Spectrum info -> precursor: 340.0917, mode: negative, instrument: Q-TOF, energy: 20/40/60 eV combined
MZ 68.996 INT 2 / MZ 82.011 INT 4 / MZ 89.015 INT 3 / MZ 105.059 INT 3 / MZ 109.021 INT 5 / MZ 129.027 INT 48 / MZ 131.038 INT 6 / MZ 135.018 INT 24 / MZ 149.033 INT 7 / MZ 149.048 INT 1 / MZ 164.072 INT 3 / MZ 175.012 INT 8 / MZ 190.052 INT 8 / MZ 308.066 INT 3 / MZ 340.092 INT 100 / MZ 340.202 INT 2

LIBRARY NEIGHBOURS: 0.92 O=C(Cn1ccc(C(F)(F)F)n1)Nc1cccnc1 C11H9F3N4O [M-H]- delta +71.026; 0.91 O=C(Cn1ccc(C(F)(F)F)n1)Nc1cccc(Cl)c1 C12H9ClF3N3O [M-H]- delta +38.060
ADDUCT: [M-H]-
FORMULA: C15H14F3N3O3
PRECURSOR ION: C15H13F3N3O3-
SMILES: COC(=O)c1ccc(C)c(NC(=O)Cn2ccc(C(F)(F)F)n2)c1
